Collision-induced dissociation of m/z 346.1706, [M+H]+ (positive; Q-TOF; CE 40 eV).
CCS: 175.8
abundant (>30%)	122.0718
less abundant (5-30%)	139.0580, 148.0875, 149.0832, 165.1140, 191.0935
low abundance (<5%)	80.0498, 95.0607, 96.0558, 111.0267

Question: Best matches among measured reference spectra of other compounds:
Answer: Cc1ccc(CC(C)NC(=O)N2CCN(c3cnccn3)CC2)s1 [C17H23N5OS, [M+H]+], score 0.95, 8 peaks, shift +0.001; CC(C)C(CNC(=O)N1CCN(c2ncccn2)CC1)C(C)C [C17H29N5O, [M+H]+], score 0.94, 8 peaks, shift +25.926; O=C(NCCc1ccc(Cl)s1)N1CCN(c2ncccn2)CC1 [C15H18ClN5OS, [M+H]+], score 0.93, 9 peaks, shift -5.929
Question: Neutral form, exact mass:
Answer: 345.1623
Question: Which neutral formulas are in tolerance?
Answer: C14H21F6N3 (-1.9 ppm), C17H23N5OS (+2.9 ppm), C11H28N3O7P (-9.2 ppm); 46 CHNOPSFCl formulas within 10 ppm
Question: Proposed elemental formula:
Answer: C17H23N5OS
Question: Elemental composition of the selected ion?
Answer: C17H24N5OS+
Question: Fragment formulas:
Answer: 191.0935 C9H11N4O+; 165.1140 C8H13N4+; 149.0832 C7H9N4+; 148.0875 C8H10N3+; 122.0718 C6H8N3+
Question: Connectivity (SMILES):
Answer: Cc1ccc(CC(C)NC(=O)N2CCN(c3ncccn3)CC2)s1
